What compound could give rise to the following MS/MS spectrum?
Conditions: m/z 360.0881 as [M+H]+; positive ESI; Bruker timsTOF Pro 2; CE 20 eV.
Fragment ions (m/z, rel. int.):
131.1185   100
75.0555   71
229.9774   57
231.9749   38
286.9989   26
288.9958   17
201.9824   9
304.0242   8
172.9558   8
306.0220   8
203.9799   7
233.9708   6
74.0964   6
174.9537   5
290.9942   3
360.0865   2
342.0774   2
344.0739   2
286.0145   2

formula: C15H19Cl2N3O3
name: N-tert-butyl-2-{2-[(3,4-dichlorophenyl)formamido]acetamido}acetamide
smiles: CC(C)(C)NC(=O)CNC(=O)CNC(=O)c1ccc(Cl)c(Cl)c1
